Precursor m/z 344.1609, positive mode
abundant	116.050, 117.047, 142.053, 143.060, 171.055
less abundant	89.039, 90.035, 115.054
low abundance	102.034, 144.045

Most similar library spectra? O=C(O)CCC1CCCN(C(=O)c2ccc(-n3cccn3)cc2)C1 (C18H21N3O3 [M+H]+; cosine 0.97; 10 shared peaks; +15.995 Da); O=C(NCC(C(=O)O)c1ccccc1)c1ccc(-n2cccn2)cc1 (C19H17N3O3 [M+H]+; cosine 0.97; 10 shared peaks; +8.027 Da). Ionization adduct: [M+H]+. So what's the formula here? C18H21N3O4. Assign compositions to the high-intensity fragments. 171.055 C10H7N2O+, 143.060 C9H7N2+, 142.053 C9H6N2+, 116.050 C8H6N+, 90.035 C6H4N+, 89.039 C7H5+. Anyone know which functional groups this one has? carboxylic acid, amide, benzene ring, pyrazole. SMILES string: O=C(O)CCN(C(=O)c1ccc(-n2cccn2)cc1)C1CCOCC1. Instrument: Bruker timsTOF Pro 2. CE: 60 eV. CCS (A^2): 183.8.
